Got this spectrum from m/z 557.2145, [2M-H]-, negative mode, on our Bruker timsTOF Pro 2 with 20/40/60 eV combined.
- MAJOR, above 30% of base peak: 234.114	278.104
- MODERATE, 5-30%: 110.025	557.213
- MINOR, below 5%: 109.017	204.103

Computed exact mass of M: 279.1107. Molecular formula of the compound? C14H17NO5. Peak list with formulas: 278.104 C14H16NO5-, 234.114 C13H16NO3-, 110.025 C5H4NO2-. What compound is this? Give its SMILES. O=C(O)c1ccc(C(=O)NC2CCCC3OCCC23)o1.
